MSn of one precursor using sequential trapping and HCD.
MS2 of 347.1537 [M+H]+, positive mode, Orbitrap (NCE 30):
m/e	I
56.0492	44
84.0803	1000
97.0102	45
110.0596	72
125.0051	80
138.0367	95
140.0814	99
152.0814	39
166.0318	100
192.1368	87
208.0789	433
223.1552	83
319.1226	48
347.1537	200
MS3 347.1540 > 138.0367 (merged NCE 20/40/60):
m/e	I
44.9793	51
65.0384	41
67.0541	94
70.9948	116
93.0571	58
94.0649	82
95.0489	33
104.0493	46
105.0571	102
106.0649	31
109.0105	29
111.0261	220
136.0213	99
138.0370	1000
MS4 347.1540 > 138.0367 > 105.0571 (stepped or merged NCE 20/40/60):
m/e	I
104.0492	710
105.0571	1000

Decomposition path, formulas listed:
C17H23N4O2S+ -(C10H15N3O2)-> C7H8NS+ -(HS)-> C7H7N+
Q: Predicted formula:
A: C17H22N4O2S
Q: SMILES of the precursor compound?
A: CCOc1nccnc1NC1CCN(C(=O)Cc2cccs2)CC1
Q: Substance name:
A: 1-{4-[(3-ETHOXYPYRAZIN-2-YL)AMINO]PIPERIDIN-1-YL}-2-(THIOPHEN-2-YL)ETHAN-1-ONE
